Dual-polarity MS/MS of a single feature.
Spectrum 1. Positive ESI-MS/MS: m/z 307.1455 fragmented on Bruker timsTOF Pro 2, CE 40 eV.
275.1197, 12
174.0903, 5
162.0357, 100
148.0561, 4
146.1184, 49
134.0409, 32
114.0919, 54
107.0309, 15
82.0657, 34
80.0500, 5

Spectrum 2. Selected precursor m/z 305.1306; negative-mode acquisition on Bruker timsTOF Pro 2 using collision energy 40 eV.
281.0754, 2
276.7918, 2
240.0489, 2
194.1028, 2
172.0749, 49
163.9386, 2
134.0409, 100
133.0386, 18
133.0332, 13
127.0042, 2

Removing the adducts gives 306.1382 from 307.1455 as [M+H]+; 306.1379 from 305.1306 as [M-H]-.
{"formula": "C16H19FN2O3", "fragments": "from the [M-H]- precursor, 134.0409 C8H5FN-, 133.0332 C8H4FN-", "smiles": "COCC1CC(OC)CN1C(=O)c1cc2c(F)cccc2[nH]1"}
